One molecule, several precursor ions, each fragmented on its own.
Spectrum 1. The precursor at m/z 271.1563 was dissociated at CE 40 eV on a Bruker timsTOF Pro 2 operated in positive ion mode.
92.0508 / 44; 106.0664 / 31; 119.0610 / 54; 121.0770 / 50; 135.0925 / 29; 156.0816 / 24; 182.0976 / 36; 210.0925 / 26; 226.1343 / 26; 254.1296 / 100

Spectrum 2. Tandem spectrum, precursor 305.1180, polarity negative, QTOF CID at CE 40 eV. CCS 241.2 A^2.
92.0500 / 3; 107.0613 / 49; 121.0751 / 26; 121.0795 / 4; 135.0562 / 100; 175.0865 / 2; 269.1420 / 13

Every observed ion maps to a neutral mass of 270.1490 from 271.1563 as [M+H]+, 270.1486 from 305.1180 as [M+Cl]-.
FORMULA	C15H18N4O
FRAGMENTS	from the [M+H]+ precursor, 254.1296 C15H16N3O+, 121.0770 C7H9N2+, 119.0610 C7H7N2+, 106.0664 C7H8N+, 92.0508 C6H6N+
SMILES	NCc1cccc(NC(=O)C2CCc3cncn3C2)c1
